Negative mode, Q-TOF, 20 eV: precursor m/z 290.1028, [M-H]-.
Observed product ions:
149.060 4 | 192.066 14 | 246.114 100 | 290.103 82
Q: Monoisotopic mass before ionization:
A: 291.1107
Q: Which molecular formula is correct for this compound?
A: C15H17NO5
Q: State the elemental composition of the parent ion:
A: C15H16NO5-
Q: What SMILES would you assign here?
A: O=C(O)C1CCN(C(=O)c2ccc3c(c2)OCCCO3)C1
